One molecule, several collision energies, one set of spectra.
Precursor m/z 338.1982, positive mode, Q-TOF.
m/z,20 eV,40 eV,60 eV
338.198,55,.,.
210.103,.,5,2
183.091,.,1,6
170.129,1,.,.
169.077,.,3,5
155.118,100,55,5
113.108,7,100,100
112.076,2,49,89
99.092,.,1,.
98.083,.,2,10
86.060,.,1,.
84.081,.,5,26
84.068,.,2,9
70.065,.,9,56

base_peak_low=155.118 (C8H15N2O+); base_peak_high=113.108 (C6H13N2+)
1. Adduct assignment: [M+H]+
2. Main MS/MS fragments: 155.118 C8H15N2O+; 113.108 C6H13N2+; 112.076 C6H10NO+; 84.081 C5H10N+; 70.065 C4H8N+
3. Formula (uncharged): C19H23N5O
4. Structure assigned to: 4-{[2-(4-acetylpiperazin-1-yl)ethyl]amino}-8-methylquinoline-3-carbonitrile
5. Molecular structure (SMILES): CC(=O)N1CCN(CCNc2c(C#N)cnc3c(C)cccc23)CC1
